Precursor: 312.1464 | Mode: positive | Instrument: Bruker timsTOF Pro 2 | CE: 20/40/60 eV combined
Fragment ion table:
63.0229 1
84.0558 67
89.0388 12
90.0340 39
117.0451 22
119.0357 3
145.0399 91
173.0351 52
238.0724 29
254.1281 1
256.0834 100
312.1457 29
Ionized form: [M+H]+. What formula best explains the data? C16H17N5O2. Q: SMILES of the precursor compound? CCC(C)n1nccc1NC(=O)c1n[nH]c2ccccc2c1=O. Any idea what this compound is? N-[1-(butan-2-yl)-1H-pyrazol-5-yl]-4-oxo-1,4-dihydrocinnoline-3-carboxamide.
